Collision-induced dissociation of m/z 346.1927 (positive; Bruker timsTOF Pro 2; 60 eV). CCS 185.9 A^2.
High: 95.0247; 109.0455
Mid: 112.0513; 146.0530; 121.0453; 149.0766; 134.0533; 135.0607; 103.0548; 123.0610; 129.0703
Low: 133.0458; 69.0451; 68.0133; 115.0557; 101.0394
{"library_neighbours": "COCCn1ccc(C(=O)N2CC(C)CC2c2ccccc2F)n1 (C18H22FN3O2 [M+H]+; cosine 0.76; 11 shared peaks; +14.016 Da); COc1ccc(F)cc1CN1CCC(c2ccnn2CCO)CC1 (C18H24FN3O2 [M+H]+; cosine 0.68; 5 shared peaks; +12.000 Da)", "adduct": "[M+H]+", "candidate_formulas": "C19H24FN3O2 (+0.5 ppm), C21H28ClNO (-1.5 ppm), C18H29ClFNO2 (-4.8 ppm), C14H30F2NO4P (-7.6 ppm); 35 CHNOPSFCl formulas within 10 ppm", "formula": "C19H24FN3O2", "fragments": "146.0530 C10H7F+; 121.0453 C8H6F+; 109.0455 C7H6F+", "diagnostic_ions": "109.0455 = fluorobenzyl", "smiles": "CC(C)(C)n1cc(C(=O)NC2(c3cccc(F)c3)CCOCC2)cn1", "name": "1-tert-butyl-N-[4-(3-fluorophenyl)oxan-4-yl]-1H-pyrazole-4-carboxamide"}
